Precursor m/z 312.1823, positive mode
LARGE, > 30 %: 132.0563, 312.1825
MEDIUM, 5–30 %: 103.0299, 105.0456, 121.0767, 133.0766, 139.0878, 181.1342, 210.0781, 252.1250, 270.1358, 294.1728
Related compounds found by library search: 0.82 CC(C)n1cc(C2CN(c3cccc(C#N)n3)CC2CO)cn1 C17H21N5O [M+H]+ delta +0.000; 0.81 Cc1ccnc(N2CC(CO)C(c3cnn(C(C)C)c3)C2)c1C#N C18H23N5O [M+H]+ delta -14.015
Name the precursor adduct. [M+H]+
Which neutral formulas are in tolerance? C17H21N5O (+1.3 ppm), C12H27FN3O3P (-7.7 ppm), C13H27ClFN3O2 (-8.2 ppm), C17H26FNOS (+10.0 ppm); 21 CHNOPSFCl formulas within 10 ppm
What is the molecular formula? C17H21N5O
Assign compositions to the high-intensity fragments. 294.1728 C17H20N5+; 270.1358 C14H16N5O+; 181.1342 C10H17N2O+; 139.0878 C7H11N2O+; 133.0766 C8H9N2+; 132.0563 C7H6N3+; 121.0767 C7H9N2+; 105.0456 C6H5N2+
Structure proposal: CC(C)n1cc(C2CN(c3ncccc3C#N)CC2CO)cn1
Instrument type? Bruker timsTOF Pro 2
Collision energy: 20/40/60 eV combined
Collision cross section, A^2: 173.6
